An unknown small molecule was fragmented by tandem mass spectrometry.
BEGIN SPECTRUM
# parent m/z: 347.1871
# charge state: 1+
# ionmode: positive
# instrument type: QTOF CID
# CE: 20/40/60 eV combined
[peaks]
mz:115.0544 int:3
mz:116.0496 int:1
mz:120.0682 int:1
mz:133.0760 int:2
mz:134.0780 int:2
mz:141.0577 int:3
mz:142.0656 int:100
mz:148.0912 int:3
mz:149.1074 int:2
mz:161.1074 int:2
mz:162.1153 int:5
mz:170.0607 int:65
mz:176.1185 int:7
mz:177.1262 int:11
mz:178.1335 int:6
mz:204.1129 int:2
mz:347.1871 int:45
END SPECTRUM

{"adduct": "[M+H]+", "formula": "C21H22N4O", "smiles": "C(=O)(Cc1cccc2cccnc12)NCc1ccnc(N2CCCC2)c1"}
